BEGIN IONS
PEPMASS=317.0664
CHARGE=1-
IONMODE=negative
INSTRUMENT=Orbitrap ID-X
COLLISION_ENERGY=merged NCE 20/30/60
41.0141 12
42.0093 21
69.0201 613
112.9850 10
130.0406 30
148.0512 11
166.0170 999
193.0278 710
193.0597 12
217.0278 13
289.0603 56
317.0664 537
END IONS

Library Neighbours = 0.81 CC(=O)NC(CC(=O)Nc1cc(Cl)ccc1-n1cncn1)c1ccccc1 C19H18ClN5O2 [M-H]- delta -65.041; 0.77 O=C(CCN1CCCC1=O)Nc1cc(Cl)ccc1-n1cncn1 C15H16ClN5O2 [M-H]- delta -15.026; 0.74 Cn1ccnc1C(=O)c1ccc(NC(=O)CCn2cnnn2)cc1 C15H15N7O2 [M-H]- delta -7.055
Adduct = [M-H]-
Formula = C12H11ClN8O
Smiles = O=C(CCn1cnnn1)Nc1cc(Cl)ccc1-n1cncn1
